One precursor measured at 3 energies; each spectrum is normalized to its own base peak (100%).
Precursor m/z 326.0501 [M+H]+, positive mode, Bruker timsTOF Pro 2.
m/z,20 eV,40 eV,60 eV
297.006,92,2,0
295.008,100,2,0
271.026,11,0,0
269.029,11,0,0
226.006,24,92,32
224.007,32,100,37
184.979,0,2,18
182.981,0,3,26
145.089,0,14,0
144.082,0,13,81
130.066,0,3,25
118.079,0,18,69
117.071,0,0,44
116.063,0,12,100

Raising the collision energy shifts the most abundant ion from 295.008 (C12H12BrN2O2+) to 116.063 (C9H8+).
FRAGMENTS: 295.008 C12H12BrN2O2+, 269.029 C11H14BrN2O+, 224.007 C10H11BrN+, 182.981 C8H8Br+, 145.089 C10H11N+, 144.082 C10H10N+, 130.066 C9H8N+, 118.079 C9H10+
FORMULA: C13H16BrN3O2
SMILES: CNC(=O)NC(=O)CN1CCc2cc(Br)ccc2C1
